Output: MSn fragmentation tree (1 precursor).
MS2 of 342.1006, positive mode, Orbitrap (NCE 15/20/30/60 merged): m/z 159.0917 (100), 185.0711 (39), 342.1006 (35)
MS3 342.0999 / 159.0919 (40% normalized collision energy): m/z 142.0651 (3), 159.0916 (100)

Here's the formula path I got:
C18H17ClN3O2+, minus C8H6ClNO2 gives C10H11N2+
- Which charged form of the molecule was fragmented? [M+H]+
- Anyone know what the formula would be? C18H16ClN3O2
- Any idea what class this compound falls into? Organoheterocyclic compounds / Quinolines and derivatives
- Output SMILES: COc1ccc(Cl)cc1NC(=O)Nc1cc(C)nc2ccccc12
